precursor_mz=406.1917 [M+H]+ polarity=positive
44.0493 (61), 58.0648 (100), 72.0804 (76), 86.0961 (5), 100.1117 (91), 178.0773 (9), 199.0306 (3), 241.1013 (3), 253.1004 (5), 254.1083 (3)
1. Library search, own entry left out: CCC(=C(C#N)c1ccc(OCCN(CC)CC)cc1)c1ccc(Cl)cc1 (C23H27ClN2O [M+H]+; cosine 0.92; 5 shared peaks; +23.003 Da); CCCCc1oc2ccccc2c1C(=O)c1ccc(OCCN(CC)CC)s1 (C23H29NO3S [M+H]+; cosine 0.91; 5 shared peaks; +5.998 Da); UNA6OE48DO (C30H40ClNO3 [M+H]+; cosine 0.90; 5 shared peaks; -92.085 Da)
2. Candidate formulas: C15H30ClF2N3O5 (+0.5 ppm), C26H28ClNO (-3.7 ppm), C11H31N7O5S2 (+4.0 ppm); 57 CHNOPSFCl formulas within 5 ppm
3. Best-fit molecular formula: C26H28ClNO
4. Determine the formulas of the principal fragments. 178.0773 C14H10+, 100.1117 C6H14N+, 72.0804 C4H10N+, 58.0648 C3H8N+, 44.0493 C2H6N+
5. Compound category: Phenylpropanoids and polyketides / Stilbenes
6. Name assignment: Enclomiphene
7. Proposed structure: CCN(CC)CCOc1ccc(C(=C(Cl)c2ccccc2)c2ccccc2)cc1
8. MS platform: Orbitrap ID-X
9. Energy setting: NCE 60%
